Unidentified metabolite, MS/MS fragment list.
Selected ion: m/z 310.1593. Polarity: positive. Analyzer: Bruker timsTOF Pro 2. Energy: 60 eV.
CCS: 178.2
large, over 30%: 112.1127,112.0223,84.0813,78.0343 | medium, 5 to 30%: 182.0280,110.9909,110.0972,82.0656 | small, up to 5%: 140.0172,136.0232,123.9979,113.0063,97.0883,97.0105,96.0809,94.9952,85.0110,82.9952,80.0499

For [M+H]+ the neutral molecule weighs 310.1593 - 1.0073 = 309.1520.
Q: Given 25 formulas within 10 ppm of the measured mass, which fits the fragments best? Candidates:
C15H23N3O2S +3.0 ppm, 97%
C8H20FN9OS +8.0 ppm, 97%
C10H21F2N7S -8.7 ppm, 87%
Tie-break: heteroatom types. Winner C15H23N3O2S (+3.0 ppm, RDBE 6); runner-up C8H20FN9OS needs more element kinds.
Product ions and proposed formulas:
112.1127 C7H14N+, loss of C8H10N2O2S
112.0223 C5H6NS+, loss of C10H18N2O2
110.9909 C5H3OS+, loss of C10H21N3O
84.0813 C5H10N+, loss of C10H14N2O2S; tetrahydropyridinium (piperidine type)
78.0343 C5H4N+, loss of C10H20N2O2S
In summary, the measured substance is CCN1CCCC(NC(=O)c2ccc(CNC(C)=O)s2)C1, of composition C15H23N3O2S.
